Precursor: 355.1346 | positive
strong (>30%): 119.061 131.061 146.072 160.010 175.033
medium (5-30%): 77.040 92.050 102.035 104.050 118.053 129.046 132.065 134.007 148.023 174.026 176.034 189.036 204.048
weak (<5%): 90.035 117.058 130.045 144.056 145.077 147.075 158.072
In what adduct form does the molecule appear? [M+H]+. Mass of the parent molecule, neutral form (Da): 354.1263. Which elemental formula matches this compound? C17H18N6OS. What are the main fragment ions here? 131.061 C8H7N2+, 119.061 C7H7N2+, 118.053 C7H6N2+, 77.040 C6H5+. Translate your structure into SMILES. Cn1c2ccccc2n2c(SCc3nc(C4CCCC4)no3)nnc12. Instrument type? Bruker timsTOF Pro 2. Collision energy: 60 eV. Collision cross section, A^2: 184.6.
